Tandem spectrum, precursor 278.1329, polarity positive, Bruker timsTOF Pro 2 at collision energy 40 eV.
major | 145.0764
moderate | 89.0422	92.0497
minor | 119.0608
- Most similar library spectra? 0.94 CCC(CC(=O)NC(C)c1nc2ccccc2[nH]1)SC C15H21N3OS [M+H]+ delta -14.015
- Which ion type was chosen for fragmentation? [M+H]+
- Candidate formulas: C14H19N3OS (+2.7 ppm), C12H21FNO3P (+4.7 ppm), C16H17F2NO (-7.9 ppm), C7H16FN9S (+8.2 ppm), C11H23N3OS2 (-9.5 ppm); 21 CHNOPSFCl formulas within 10 ppm
- What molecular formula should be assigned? C14H19N3OS
- What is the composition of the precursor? C14H20N3OS+
- Present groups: amide, thioether, benzene ring, imidazole
- Identify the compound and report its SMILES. CCC(SC)C(=O)NC(C)c1nc2ccccc2[nH]1
- What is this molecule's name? N-[1-(1H-1,3-benzodiazol-2-yl)ethyl]-2-(methylsulfanyl)butanamide
